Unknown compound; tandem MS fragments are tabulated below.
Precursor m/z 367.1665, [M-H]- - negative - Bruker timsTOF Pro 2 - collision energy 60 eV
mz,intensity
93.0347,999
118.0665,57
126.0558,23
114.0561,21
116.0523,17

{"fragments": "118.0665 C8H8N-; 93.0347 C6H5O-", "formula": "C21H24N2O4", "rdbe": "11", "smiles": "O=C(CN1CCCC1C(=O)O)NCc1ccc(COc2ccccc2)cc1", "name": "(2R)-1-[({[4-(phenoxymethyl)phenyl]methyl}carbamoyl)methyl]pyrrolidine-2-carboxylic acid"}
